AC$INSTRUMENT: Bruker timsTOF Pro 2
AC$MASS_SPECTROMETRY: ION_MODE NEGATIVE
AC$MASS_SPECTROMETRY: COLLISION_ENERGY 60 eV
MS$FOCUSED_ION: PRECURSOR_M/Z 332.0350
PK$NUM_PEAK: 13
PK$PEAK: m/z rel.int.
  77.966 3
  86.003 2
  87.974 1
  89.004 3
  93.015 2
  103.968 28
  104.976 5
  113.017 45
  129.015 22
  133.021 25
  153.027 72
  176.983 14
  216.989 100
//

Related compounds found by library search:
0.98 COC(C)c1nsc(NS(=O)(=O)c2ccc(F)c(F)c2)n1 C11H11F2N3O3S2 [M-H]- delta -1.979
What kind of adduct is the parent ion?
[M-H]-
MONOISOTOPIC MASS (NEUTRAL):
333.0417
Top-ranked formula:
C12H13F2N3O2S2
Functional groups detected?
sulfonamide, benzene ring, aryl fluoride
Compound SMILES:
Fc1ccc(S(=O)(=O)Nc2nc(C(C)(C)C)ns2)cc1F
